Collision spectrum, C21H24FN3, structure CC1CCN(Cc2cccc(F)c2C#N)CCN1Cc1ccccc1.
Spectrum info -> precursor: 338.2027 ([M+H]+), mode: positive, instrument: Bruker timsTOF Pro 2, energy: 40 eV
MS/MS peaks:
91.0545=100 = C7H7+, 96.0811=3 = C6H10N+, 97.0764=2, 112.0998=7 = C6H12N2+, 126.1032=2, 131.0496=6, 134.0403=10 = C8H5FN+, 134.0970=6 = C9H12N+, 146.0969=5 = C10H12N+, 163.0666=2 = C9H8FN2+, 175.0673=3 = C10H8FN2+, 177.0829=8 = C10H10FN2+, 191.0985=14 = C11H12FN2+, 203.0983=2 = C12H12FN2+, 205.1100=2, 338.2030=2 = C21H25FN3+
CCS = 174.2
